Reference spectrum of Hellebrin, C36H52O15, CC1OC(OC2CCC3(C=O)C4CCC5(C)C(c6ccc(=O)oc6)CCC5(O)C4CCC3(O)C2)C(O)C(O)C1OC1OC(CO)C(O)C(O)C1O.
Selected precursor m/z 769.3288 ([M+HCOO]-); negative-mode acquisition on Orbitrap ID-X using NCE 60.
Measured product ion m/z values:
221.0663 , 9 = C8H13O7- | 161.0454 , 40 = C6H9O5- | 159.0297 , 9 = C6H7O5- | 131.0347 , 15 = C5H7O4- | 119.0348 , 7 = C4H7O4- | 113.0242 , 52 = C5H5O3- | 101.0241 , 84 = C4H5O3- | 99.0448 , 6 = C5H7O2- | 99.0085 , 11 = C4H3O3- | 97.0292 , 7 = C5H5O2- | 95.0136 , 10 = C5H3O2- | 89.0241 , 26 = C3H5O3- | 87.0085 , 13 = C3H3O3- | 85.0292 , 69 = C4H5O2- | 83.0135 , 9 = C4H3O2- | 73.0291 , 71 = C3H5O2- | 71.0135 , 100 = C3H3O2- | 69.0342 , 4 = C4H5O- | 59.0135 , 75 = C2H3O2- | 57.0342 , 4 = C3H5O-
